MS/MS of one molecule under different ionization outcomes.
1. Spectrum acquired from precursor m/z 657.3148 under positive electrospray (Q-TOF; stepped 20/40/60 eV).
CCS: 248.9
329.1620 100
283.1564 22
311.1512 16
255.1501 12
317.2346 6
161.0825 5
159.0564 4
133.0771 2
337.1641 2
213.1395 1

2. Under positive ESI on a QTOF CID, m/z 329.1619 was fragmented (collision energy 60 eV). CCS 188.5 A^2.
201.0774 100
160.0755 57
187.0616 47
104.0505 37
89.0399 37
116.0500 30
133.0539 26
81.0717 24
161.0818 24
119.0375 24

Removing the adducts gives 328.1538 from 657.3148 as [2M+H]+; 328.1546 from 329.1619 as [M+H]+.
Formula:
C17H20N4O3
Can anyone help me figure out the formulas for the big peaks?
from the [M+H]+ precursor, 201.0774 C10H9N4O+, 187.0616 C9H7N4O+, 160.0755 C10H10NO+, 104.0505 C7H6N+, 89.0399 C7H5+
Name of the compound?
1-({[3-(1H-1,2,3-triazol-1-yl)phenyl]carbamoyl}methyl)cyclohexane-1-carboxylic acid
Canonical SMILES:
O=C(CC1(C(=O)O)CCCCC1)Nc1cccc(-n2ccnn2)c1
